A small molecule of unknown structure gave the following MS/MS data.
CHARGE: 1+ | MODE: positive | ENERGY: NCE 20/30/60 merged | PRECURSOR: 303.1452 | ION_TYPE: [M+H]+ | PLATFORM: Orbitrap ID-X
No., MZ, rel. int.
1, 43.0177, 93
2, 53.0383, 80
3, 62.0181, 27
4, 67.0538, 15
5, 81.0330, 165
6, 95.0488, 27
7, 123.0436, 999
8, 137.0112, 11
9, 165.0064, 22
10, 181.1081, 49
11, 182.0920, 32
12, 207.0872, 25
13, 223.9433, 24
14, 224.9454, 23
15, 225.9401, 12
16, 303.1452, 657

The [M+H]+ assignment implies a neutral mass of 303.1452 - 1.0073 = 302.1379 Da.
Mass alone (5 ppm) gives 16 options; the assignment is C15H18N4O3, error +0.1 ppm, RDBE 9.
Here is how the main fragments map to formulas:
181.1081 C8H13N4O+, loss of C7H6O2
123.0436 C7H7O2+, loss of C8H12N4O
81.0330 C5H5O+, loss of C10H14N4O2
53.0383 C4H5+, loss of C11H14N4O3
43.0177 C2H3O+, loss of C13H16N4O2
Confirmed: Cc1cc(C(=O)Nc2nn(C)c3c2CC(C)C(=O)N3)c(C)o1 (C15H18N4O3).
